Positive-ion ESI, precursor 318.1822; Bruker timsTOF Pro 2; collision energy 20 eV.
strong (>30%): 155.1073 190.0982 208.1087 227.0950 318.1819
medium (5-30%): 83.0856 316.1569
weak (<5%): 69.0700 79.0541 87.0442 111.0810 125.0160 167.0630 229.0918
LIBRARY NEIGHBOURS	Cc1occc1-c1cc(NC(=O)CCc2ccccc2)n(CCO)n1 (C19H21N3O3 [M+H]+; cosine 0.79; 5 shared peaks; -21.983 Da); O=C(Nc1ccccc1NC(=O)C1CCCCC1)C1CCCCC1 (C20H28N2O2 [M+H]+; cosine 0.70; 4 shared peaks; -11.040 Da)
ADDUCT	[M+H]+
CANDIDATE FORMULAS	C14H24FN3O4 (-0.5 ppm), C15H28NO4P (-2.1 ppm), C17H23N3O3 (+3.1 ppm), C14H24F5NO (-9.1 ppm); 23 CHNOPSFCl formulas within 10 ppm
FORMULA	C17H23N3O3
SMILES	C(C(=C)C)C(C)C(=O)Nc1cc(-c2ccoc2C)nn1CCO
